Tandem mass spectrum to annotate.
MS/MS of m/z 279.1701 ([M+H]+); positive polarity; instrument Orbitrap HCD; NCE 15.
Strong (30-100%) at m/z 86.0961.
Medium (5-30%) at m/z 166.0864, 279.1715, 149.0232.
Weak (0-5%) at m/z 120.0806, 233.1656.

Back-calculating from [M+H]+, 279.1701 - 1.0073 yields a neutral mass of 278.1628 Da.
Note: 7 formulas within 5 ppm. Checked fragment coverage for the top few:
C13H24F2N2S 0.0 ppm, 83%
C15H22N2O3 -0.8 ppm, 100%
C10H23ClN6O +2.3 ppm, 96%
C8H22N8OS -3.3 ppm, 91%
C8H19FN8O2 +4.8 ppm, 91%
m/z 233.1656 unexplained by C10H23ClN6O; explained by C15H22N2O3 as C14H21N2O+.
Top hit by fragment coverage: C15H22N2O3 [-0.8 ppm, RDBE 6]
Annotated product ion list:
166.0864 C9H12NO2+, loss of C6H11NO
120.0806 C8H10N+, loss of C7H13NO3; phenylalanine immonium
86.0961 C5H12N+, loss of C10H11NO3; leucine/isoleucine immonium
Fragment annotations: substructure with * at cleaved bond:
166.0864 *NC(Cc1ccccc1)C(=O)O
120.0806 *NC(*)Cc1ccccc1
86.0961 *C(N)CC(C)C
The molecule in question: H-leu-phe-oh (C15H22N2O3), SMILES O=C(O)C(Cc1ccccc1)NC(=O)C(N)CC(C)C.
Ontology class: Amino acids, peptides, and analogues
